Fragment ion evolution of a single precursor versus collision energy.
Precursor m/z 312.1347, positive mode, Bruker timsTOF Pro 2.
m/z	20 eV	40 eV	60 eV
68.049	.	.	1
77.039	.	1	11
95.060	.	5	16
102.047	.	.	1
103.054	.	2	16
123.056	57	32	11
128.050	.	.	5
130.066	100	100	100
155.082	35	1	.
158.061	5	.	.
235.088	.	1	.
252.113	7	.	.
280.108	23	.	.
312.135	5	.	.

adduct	[M+H]+
fragments	280.108 C16H14N3O2+; 155.082 C7H11N2O2+; 130.066 C9H8N+; 123.056 C6H7N2O+; 95.060 C5H7N2+; 77.039 C6H5+
formula	C17H17N3O3
smiles	COC(=O)c1[nH]c(C)cc1NC(=O)Cc1c[nH]c2ccccc12
name	methyl 3-[2-(1H-indol-3-yl)acetamido]-5-methyl-1H-pyrrole-2-carboxylate
